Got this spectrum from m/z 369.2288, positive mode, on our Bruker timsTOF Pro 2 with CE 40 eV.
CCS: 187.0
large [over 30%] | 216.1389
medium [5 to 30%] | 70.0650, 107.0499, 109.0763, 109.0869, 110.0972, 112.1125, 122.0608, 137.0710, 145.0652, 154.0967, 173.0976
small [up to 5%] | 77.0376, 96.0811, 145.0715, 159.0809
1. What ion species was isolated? [M+H]+
2. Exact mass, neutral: 368.2212
3. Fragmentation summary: 216.1389 C14H18NO+, 173.0976 C12H13O+, 145.0652 C10H9O+, 122.0608 C7H8NO+, 109.0763 C6H9N2+
4. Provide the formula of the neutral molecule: C21H28N4O2
5. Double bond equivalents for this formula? 10
6. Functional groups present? amide, tertiary amine, benzene ring, piperidine, pyrazole
7. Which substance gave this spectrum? 2-(1,3-dimethyl-1H-pyrazol-4-yl)-N-{1'-methyl-3,4-dihydrospiro[1-benzopyran-2,4'-piperidin]-4-yl}acetamide
8. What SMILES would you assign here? CN1CCC2(CC1)CC(NC(=O)Cc1cn(C)nc1C)c1ccccc1O2
